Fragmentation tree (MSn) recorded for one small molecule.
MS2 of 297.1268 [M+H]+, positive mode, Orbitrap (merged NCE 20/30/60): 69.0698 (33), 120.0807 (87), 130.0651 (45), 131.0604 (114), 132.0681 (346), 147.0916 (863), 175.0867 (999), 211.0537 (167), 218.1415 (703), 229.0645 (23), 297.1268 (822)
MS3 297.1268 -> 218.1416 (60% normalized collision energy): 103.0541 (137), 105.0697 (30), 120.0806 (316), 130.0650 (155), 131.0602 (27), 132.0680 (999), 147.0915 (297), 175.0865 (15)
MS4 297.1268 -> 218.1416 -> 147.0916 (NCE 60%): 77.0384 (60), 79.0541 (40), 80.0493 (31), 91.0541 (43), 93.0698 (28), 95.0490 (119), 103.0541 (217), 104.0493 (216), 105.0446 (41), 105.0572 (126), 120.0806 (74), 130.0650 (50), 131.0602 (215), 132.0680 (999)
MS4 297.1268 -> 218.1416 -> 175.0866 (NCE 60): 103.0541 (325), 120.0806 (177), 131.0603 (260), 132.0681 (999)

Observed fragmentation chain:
C14H21N2O3S+ -(CH3O2S)-> C13H18N2O+ -(C4H7O)-> C9H11N2+
C14H21N2O3S+ -(CH3O2S)-> C13H18N2O+ -(C3H7)-> C10H11N2O+
Formula: C14H20N2O3S
Smiles: Cc1cccc(C2=NC(C(C)C)CO2)c1NS(C)(=O)=O
